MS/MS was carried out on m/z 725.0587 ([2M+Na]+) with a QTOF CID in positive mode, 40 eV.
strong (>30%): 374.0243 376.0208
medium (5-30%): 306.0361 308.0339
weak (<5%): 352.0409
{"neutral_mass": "351.0343", "formula": "C13H15ClFNO5S"}
